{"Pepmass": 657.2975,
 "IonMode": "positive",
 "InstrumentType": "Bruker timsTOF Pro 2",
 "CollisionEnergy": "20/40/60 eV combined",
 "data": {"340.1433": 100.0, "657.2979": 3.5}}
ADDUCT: [2M+Na]+
FORMULA: C17H20FN3O2
